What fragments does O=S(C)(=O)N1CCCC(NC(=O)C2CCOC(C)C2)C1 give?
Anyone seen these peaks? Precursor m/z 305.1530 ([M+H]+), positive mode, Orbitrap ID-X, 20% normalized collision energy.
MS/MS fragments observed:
mz 81.0698 height 3 annotation C6H9+, mz 127.0752 height 27 annotation C7H11O2+, mz 162.0583 height 21 annotation C6H12NO2S+, mz 179.0849 height 75 annotation C6H15N2O2S+, mz 205.0644 height 3 annotation C7H13N2O3S+, mz 287.1425 height 3 annotation C13H23N2O3S+, mz 305.1534 height 100 annotation C13H25N2O4S+
